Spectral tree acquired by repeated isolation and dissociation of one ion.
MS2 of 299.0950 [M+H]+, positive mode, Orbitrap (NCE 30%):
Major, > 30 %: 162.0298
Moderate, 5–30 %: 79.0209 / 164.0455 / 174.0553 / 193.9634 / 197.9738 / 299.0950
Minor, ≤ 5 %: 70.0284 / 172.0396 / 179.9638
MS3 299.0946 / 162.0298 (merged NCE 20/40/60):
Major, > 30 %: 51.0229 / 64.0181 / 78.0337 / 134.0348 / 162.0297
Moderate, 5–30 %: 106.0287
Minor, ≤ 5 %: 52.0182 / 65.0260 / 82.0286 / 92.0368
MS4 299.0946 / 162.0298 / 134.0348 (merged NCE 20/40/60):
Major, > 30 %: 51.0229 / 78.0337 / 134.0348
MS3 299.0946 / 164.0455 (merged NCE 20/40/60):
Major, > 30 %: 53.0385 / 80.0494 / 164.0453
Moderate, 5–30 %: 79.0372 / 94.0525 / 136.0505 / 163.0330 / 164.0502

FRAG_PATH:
C15H12FN4O2+, minus C8H8FN gives C7H4N3O2+, minus CO gives C6H4N3O+
C15H12FN4O2+, minus C8H6FN gives C7H6N3O2+
{"formula": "C15H11FN4O2", "smiles": "c1cc(C(=O)N2CCc3cc(F)ccc32)cn2c(=O)[nH]nc12", "name": "6-(5-fluoro-2,3-dihydro-1H-indole-1-carbonyl)-2H,3H-[1,2,4]triazolo[4,3-a]pyridin-3-one"}
